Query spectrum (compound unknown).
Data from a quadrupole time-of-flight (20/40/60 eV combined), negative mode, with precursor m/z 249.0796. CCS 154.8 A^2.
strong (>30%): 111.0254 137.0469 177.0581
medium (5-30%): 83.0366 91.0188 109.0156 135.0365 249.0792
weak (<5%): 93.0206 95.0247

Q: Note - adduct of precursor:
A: [M-H]-
Q: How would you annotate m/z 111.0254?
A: C6H4FO-
Q: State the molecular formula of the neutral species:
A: C11H11FN4O2
Q: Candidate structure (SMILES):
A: CC(Oc1cccc(F)c1)C(=O)Nc1nnc[nH]1
